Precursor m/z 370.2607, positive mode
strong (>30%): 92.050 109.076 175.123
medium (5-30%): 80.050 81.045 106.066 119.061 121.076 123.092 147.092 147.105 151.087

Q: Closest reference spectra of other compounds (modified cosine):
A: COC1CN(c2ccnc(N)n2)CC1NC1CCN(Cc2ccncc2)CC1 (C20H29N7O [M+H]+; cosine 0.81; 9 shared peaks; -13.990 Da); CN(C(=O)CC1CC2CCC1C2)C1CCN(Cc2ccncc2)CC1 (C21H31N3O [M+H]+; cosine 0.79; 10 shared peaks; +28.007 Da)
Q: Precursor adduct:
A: [M+H]+
Q: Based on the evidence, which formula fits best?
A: C21H31N5O
Q: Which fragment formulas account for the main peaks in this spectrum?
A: 175.123 C11H15N2+; 109.076 C6H9N2+; 92.050 C6H6N+
Q: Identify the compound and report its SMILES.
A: CCn1cc(C2OCCCC2NC2CCN(Cc3ccncc3)CC2)cn1
Q: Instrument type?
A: Bruker timsTOF Pro 2
Q: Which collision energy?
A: 60 eV
Q: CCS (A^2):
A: 187.8
